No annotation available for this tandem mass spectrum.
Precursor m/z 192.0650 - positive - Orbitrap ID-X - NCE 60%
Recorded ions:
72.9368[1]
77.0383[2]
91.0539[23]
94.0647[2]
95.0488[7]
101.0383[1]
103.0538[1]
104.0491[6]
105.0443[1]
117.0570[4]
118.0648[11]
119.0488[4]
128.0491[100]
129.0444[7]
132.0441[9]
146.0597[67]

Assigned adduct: [M+H]+. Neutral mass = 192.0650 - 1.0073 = 191.0577 Da.
The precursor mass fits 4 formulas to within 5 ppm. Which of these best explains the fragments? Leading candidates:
C8H11F2NS -1.6 ppm, 11%
C5H10ClN5O +1.8 ppm, 0%
C10H9NO3 -2.7 ppm, 96%
Alternative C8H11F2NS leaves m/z 128.0491 unexplained; C10H9NO3 annotates it as C9H6N+.
Scoring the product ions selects C10H9NO3 (mass error -2.7 ppm, RDBE 7).
Main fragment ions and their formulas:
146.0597 C9H8NO+, loss of formic acid (or H2O + CO) (CH2O2)
132.0441 C8H6NO+, loss of C2H4O2
128.0491 C9H6N+, loss of CH4O3
119.0488 C8H7O+, loss of C2H3NO2
118.0648 C8H8N+, loss of C2H2O3
117.0570 C8H7N+, loss of C2H3O3
104.0491 C7H6N+, loss of C3H4O3
91.0539 C7H7+, loss of C3H3NO3; benzyl/tropylium
Which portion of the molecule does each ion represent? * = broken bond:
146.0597 *C1CC(=O)Nc2ccccc21
132.0441 *CC(=O)Nc1ccccc1*
The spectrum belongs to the C10H9NO3 compound O=C1CC(C(=O)O)c2ccccc2N1.
